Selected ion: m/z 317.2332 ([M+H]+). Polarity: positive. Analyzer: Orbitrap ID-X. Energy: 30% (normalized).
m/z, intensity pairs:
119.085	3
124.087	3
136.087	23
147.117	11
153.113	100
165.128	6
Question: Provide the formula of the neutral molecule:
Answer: C18H28N4O
Question: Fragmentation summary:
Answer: 153.113 C7H13N4+; 147.117 C11H15+; 136.087 C7H10N3+
Question: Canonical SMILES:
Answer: Cn1nc(C2CC2)nc1CNC1(CO)C2CC3CC(C2)CC1C3
